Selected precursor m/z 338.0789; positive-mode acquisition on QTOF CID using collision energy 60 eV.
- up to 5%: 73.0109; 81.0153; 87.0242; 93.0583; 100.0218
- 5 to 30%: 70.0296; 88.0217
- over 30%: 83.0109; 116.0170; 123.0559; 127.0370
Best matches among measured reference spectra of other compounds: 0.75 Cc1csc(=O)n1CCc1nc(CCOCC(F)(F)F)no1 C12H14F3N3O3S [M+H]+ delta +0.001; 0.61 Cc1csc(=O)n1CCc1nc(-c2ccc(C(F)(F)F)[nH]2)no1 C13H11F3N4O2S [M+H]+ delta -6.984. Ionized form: [M+H]+. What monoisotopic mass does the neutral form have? 337.0708. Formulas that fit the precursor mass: C11H17Cl2N5O3 (+2.3 ppm), C12H14F3N3O3S (+2.5 ppm), C10H16F5N3S2 (+3.1 ppm), C9H18F2NO8P (-6.5 ppm), C11H22ClF2NO2S2 (-9.6 ppm); 95 CHNOPSFCl formulas within 10 ppm. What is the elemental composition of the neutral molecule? C12H14F3N3O3S. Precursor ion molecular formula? C12H15F3N3O3S+. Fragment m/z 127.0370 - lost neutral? C8H9N3O2S. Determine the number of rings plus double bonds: 6. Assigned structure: Cc1csc(=O)n1CCc1nc(C(C)OCC(F)(F)F)no1.
